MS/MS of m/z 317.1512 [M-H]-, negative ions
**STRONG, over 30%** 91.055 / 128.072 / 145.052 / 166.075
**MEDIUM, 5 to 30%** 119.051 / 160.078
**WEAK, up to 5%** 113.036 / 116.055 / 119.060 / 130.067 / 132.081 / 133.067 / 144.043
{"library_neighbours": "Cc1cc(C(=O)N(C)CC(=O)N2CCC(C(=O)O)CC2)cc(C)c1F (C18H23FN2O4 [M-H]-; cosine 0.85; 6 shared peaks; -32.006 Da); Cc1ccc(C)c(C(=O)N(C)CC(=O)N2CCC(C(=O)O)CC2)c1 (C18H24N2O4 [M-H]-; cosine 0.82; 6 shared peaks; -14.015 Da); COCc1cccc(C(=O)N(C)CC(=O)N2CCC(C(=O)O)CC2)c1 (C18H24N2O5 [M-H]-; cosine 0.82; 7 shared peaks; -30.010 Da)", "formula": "C17H22N2O4", "smiles": "OC(=O)C1CCCN(C(=O)CN(C)C(=O)c2ccc(C)cc2)C1", "instrument": "Bruker timsTOF Pro 2", "collision_energy": "60 eV", "ccs": "178.0"}
